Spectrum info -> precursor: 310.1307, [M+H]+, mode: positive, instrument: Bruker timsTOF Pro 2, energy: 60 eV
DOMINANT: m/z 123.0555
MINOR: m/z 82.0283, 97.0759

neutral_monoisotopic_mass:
309.1226
Molecular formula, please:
C16H15N5O2
Structural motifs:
amide; benzene ring; pyrazole
Translate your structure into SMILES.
Cc1nn(C)cc1C(=O)Nc1cccc(Oc2cccnn2)c1
